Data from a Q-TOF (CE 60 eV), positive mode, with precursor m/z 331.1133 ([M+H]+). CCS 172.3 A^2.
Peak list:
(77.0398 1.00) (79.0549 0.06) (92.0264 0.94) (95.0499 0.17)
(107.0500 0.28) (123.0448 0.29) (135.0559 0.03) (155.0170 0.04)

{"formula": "C14H19FN2O4S", "smiles": "COc1ccc(S(=O)(=O)N2CC(NC(=O)C(C)(C)F)C2)cc1", "name": "2-fluoro-N-[1-(4-methoxybenzenesulfonyl)azetidin-3-yl]-2-methylpropanamide"}
